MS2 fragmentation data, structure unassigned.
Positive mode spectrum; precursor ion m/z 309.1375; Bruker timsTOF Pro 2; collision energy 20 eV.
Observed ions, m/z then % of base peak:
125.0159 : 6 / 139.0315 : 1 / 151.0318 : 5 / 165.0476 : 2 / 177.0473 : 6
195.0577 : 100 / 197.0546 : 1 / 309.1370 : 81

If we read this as [M+H]+, the neutral should be 309.1375 - 1.0073 = 308.1302 Da.
formula_candidates=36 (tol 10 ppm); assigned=C16H21ClN2O2; error=+3.5 ppm; rdbe=7
Main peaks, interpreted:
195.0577 C11H12ClO+, loss of C5H10N2O
177.0473 C11H10Cl+, loss of C5H12N2O2
151.0318 C9H8Cl+, loss of C7H14N2O2
125.0159 C7H6Cl+, loss of C9H16N2O2; chlorobenzyl
Substructures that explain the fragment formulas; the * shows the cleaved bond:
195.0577 *C1(c2ccccc2Cl)CCOCC1
The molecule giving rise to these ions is NC1CCN(C(=O)C2(c3ccccc3Cl)CCOCC2)C1 (C16H21ClN2O2).
